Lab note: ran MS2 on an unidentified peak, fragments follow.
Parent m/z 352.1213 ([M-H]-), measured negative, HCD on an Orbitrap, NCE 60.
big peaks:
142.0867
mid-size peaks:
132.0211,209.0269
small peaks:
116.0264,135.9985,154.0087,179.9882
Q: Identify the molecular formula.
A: C17H23NO5S
Q: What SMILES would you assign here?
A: CCS(=O)(=O)c1ccc(CC(=O)NC2(C(=O)O)CCCCC2)cc1
